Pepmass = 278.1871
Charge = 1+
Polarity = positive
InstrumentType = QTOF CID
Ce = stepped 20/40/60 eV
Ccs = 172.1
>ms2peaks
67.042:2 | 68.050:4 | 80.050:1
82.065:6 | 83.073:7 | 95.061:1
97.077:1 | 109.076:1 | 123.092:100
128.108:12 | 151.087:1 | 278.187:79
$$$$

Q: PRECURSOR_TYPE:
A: [M+H]+
Q: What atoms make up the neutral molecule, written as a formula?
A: C15H23N3O2
Q: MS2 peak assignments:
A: 128.108 C7H14NO+; 123.092 C7H11N2+; 83.073 C5H9N+; 82.065 C5H8N+; 68.050 C4H6N+
Q: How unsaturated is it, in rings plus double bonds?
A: 6
Q: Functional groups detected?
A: amide, morpholine, pyrazole
Q: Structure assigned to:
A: 2-(3,5-dimethyl-1H-pyrazol-4-yl)-1-{octahydrocyclopenta[b][1,4]oxazin-4-yl}propan-1-one
Q: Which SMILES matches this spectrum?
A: Cc1n[nH]c(C)c1C(C)C(=O)N1CCOC2CCCC21
